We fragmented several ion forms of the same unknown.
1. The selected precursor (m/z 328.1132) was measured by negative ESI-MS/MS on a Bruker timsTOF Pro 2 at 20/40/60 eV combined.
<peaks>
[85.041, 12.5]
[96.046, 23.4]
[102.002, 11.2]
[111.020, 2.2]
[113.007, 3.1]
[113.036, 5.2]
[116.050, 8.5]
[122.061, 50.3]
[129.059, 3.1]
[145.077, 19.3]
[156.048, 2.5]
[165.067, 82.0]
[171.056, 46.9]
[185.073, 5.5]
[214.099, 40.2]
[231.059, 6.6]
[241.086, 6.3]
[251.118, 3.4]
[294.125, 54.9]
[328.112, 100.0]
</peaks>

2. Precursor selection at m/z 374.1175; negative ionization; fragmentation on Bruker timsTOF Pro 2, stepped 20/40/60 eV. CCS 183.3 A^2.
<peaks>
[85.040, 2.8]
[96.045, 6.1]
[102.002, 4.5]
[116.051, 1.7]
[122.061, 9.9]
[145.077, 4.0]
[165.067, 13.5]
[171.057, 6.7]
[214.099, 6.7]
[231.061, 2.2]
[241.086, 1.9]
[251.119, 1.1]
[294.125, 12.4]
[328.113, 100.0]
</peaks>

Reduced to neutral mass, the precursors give 329.1205 from 328.1132 as [M-H]-; 329.1193 from 374.1175 as [M+HCOO]-.
- MolecularFormula: C17H19N3O2S
- MS2 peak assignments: from the [M+HCOO]- precursor, 328.113 C17H18N3O2S-, 294.125 C17H16N3O2-, 171.057 C10H7N2O-, 165.067 C8H9N2O2-, 122.061 C7H8NO-
- Translate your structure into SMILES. c1ccc2[nH]c(CNC(=O)C3CSC4(C)CCC(=O)N34)cc2c1
